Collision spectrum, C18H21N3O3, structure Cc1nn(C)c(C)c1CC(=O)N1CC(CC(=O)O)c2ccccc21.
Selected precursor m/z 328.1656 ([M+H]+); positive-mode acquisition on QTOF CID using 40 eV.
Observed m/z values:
123.093 (100, C7H11N2+), 118.066 (5, C8H8N+), 151.087 (5, C8H11N2O+), 82.066 (3)
